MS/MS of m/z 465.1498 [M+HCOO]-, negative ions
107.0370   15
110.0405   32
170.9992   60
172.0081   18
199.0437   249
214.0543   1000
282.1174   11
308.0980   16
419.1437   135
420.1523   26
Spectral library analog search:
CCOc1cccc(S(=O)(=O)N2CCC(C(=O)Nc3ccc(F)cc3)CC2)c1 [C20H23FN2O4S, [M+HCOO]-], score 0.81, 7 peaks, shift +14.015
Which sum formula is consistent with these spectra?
C21H25FN2O4S
In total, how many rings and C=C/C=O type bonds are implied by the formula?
10
Inferred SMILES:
CCCOc1ccc(S(=O)(=O)N2CCC(C(=O)Nc3ccc(F)cc3)CC2)cc1
Which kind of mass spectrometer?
Bruker timsTOF Pro 2
Collision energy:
40 eV
CCS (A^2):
286.1
